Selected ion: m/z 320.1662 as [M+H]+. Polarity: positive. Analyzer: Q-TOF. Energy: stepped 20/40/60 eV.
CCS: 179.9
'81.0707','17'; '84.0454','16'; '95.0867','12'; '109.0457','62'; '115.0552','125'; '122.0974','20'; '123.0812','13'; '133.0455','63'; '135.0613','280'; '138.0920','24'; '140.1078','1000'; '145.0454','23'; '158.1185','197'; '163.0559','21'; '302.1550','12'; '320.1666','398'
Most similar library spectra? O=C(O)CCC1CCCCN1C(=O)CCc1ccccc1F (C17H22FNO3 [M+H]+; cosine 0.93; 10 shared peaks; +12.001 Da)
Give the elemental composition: C18H22FNO3
Parent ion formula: C18H23FNO3+
Main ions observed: 158.1185 C8H16NO2+; 140.1078 C8H14NO+; 135.0613 C9H8F+; 133.0455 C9H6F+; 109.0457 C7H6F+
SMILES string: O=C(O)CCC1CCCCN1C(=O)CC=Cc1ccc(F)cc1
